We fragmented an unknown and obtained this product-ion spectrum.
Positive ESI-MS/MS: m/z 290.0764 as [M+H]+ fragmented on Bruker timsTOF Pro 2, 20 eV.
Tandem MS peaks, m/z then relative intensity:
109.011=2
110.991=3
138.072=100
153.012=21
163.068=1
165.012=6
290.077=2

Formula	C14H12FN3OS
Smiles	s1cccc1-c1nnc(CNc2c(C)cccc2F)o1
